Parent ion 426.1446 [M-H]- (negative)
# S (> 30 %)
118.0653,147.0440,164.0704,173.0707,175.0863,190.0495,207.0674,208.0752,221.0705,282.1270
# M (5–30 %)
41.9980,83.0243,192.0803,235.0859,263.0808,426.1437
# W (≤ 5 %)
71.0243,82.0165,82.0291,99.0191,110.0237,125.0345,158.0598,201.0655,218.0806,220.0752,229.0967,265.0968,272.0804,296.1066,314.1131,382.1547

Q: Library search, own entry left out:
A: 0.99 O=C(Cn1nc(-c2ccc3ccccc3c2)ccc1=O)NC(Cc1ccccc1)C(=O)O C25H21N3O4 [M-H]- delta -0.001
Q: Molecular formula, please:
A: C25H21N3O4
Q: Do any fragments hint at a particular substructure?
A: 41.9980 = cyanate
Q: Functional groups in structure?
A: carboxylic acid, amide, benzene ring
Q: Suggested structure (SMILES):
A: O=C(Cn1nc(-c2cccc3ccccc23)ccc1=O)NC(Cc1ccccc1)C(=O)O
Q: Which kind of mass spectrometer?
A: Orbitrap ID-X
Q: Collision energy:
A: NCE 30
